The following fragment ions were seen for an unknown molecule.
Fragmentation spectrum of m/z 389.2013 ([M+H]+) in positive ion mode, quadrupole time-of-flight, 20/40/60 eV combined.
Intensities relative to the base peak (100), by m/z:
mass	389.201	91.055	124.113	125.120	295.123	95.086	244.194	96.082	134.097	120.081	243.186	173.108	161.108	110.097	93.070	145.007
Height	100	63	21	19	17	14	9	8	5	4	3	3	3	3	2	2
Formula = C20H28N4O2S
Groups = tertiary amine; sulfonamide; benzene ring; piperazine; pyrazole
Smiles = Cn1cc(S(=O)(=O)N2CCN(Cc3ccccc3)C3(CCCCC3)C2)cn1
